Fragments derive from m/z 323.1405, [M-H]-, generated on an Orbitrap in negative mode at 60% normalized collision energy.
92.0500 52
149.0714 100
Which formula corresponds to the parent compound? C19H20N2O3. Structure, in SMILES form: CNC(=O)c1cccc(NC(=O)CC2OCCc3ccccc32)c1.
